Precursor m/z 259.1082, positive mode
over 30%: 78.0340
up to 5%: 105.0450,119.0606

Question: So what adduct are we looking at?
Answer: [M+H]+
Question: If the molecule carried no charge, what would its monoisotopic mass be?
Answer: 258.1004
Question: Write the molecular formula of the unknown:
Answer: C14H14N2O3
Question: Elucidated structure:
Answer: O=C(OCC1CCC1)c1cnc2ccccn2c1=O
Question: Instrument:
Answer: Bruker timsTOF Pro 2
Question: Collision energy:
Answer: 60 eV
Question: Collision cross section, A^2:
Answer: 163.1
